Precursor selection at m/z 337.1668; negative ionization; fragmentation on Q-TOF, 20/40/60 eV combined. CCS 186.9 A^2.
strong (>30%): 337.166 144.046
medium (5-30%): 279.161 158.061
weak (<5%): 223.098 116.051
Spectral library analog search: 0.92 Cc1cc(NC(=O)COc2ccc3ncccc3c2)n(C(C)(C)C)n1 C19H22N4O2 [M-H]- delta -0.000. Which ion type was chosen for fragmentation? [M-H]-. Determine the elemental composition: C19H22N4O2. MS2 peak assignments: 279.161 C17H19N4-; 158.061 C10H8NO-; 144.046 C9H6NO-. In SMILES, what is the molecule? Cc1cc(NC(=O)COc2cccc3cccnc23)n(C(C)(C)C)n1.
